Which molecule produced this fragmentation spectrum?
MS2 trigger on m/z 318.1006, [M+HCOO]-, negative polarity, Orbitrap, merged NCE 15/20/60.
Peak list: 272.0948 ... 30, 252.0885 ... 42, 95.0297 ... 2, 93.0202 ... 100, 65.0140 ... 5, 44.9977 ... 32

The [M+HCOO]- assignment implies a neutral mass of 318.1006 - 44.9982 = 273.1024 Da.
Taking C13H12FN5O from the 13 candidates at 5 ppm (-0.7 ppm error, RDBE 10).
MS2 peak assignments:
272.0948 C13H11FN5O-, loss of formic acid from the adduct (CH2O2)
252.0885 C13H10N5O-, loss of CH3FO2
93.0202 C3HN4-, loss of C11H12FNO3
65.0140 C3HN2-, loss of C11H12FN3O3
For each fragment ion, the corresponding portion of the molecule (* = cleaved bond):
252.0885 *c1ccccc1CN(C)C(=O)Cn1cnc(C#N)n1
93.0202 *n1cnc(C#N)n1
It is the C13H12FN5O compound drawn as CN(Cc1ccccc1F)C(=O)Cn1cnc(C#N)n1.
